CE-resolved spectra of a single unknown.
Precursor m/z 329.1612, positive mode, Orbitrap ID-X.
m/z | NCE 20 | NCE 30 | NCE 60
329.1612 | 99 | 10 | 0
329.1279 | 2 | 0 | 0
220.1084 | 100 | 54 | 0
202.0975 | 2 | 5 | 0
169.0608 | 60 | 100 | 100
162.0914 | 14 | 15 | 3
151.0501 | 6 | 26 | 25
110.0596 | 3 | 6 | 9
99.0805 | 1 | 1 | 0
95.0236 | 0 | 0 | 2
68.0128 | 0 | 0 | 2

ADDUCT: [M+H]+
FRAGMENTS: 220.1084 C11H14N3O2+; 162.0914 C10H12NO+; 151.0501 C7H7N2O2+
FORMULA: C17H20N4O3
SMILES: Cc1cccc(OC2CCN(C(=O)c3cc4n(n3)CCCO4)C2)n1
